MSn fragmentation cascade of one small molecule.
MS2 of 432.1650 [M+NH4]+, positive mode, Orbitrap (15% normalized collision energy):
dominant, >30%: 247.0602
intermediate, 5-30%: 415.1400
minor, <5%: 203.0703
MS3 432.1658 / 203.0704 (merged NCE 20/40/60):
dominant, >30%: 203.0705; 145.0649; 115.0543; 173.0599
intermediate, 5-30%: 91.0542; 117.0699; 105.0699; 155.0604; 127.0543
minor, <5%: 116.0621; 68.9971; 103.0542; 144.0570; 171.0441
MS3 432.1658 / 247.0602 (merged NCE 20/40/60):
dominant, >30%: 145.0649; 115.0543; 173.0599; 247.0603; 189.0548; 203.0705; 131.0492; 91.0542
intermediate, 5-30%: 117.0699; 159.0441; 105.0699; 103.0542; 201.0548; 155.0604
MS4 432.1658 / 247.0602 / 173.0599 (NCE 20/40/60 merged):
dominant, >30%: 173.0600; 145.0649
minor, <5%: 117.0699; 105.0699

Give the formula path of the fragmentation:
C22H26NO8+, minus C10H15NO5 gives C12H11O3+
C22H26NO8+, minus C9H15NO3 gives C13H11O5+, minus C2H2O3 gives C11H9O2+
Q: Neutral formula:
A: C22H22O8
Q: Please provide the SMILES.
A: COc1cc(C2c3cc4c(c(O)c3CC3COC(=O)C32)OCO4)cc(OC)c1OC
Q: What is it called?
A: beta-Peltatin
Q: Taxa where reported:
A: Podophyllum peltatum, Sinopodophyllum hexandrum, Linum flavum, Linum capitatum and 28 more
